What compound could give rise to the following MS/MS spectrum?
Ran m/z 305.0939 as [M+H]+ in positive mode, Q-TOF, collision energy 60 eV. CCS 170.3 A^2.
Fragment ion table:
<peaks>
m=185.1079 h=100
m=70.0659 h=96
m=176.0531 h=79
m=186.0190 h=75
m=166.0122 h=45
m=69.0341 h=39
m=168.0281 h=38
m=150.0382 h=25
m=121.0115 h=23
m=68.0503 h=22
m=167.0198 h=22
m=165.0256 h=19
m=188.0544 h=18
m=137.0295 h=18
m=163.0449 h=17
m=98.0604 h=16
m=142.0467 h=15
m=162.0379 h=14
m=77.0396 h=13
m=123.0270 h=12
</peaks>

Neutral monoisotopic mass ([M+H]+): 305.0939 - 1.0073 = 304.0866 Da
61 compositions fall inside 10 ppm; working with C13H15F3N2OS (+3.0 ppm; RDBE 6).
Interpretation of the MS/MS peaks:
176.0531 C10H10NS+, loss of C3H6F3NO
168.0281 C8H7FNS+, loss of C5H9F2NO
166.0122 C8H5FNS+, loss of C5H11F2NO
70.0659 C4H8N+, loss of C9H8F3NOS; pyrrolinium (proline/pyrrolidine immonium)
69.0341 C4H5O+, loss of C9H11F3N2S
Bond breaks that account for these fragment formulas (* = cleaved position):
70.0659 *C1CCNC1
Taken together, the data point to N-{4-methyl-2-[(trifluoromethyl)sulfanyl]phenyl}pyrrolidine-3-carboxamide (C13H15F3N2OS; Cc1ccc(NC(=O)C2CCNC2)c(SC(F)(F)F)c1).
Stereochemistry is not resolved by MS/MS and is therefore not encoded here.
